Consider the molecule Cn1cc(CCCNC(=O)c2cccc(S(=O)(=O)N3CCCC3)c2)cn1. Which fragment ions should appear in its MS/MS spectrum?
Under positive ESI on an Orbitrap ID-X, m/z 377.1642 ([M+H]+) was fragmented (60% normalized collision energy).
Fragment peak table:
high (over 30%): 105.033 [C7H5O+]; 121.028; 168.996 [C7H5O3S+]. mid (5 to 30%): 65.038; 70.065 [C4H8N+]; 93.033; 95.049; 95.060 [C5H7N2+]; 104.026 [C7H4O+]; 120.021; 162.092 [C10H12NO+]. low (up to 5%): 77.038 [C6H5+].
